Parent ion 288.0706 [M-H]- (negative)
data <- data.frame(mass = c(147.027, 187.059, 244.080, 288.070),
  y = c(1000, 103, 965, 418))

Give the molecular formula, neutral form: C15H15NO3S
Peak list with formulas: 244.080 C14H14NOS-, 147.027 C9H7S-
Write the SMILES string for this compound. Cc1c(C(=O)N2CCCC2C(=O)O)sc2ccccc12
Instrument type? Bruker timsTOF Pro 2
Which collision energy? 20 eV
Collision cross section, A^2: 168.6
